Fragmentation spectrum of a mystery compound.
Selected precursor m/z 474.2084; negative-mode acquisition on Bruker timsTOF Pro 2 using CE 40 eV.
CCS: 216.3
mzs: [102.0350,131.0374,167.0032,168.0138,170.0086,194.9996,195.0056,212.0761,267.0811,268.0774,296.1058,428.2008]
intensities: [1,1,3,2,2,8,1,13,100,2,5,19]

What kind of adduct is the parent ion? [M+HCOO]-
Predicted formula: C23H31N3O3S
In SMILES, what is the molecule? c1cccc(C2N(C(=O)NCc3ccc(S(=O)(=O)N(C)C(C)C)cc3)CC2(C)C)c1
